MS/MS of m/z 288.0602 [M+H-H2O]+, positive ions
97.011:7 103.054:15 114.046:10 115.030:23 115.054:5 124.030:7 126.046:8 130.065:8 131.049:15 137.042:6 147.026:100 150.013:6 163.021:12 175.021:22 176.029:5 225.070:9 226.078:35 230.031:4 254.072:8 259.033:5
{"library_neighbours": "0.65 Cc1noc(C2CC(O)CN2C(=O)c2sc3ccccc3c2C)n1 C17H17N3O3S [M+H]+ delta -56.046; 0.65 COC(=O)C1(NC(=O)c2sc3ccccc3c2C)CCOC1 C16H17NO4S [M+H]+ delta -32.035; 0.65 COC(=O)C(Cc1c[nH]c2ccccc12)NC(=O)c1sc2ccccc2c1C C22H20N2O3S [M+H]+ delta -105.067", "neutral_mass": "305.0634", "formula": "C14H12FN3O2S", "precursor_ion": "C14H11FN3OS+", "fragments": "175.021 C10H7OS+, 163.021 C9H7OS+, 147.026 C9H7S+, 126.046 C5H5FN3+, 114.046 C4H5FN3+", "smiles": "OC(CNc1ncc(F)cn1)c1ccc(-c2ccco2)s1", "name": "2-[(5-fluoropyrimidin-2-yl)amino]-1-[5-(furan-2-yl)thiophen-2-yl]ethan-1-ol", "instrument": "Orbitrap ID-X", "collision_energy": "NCE 60%"}
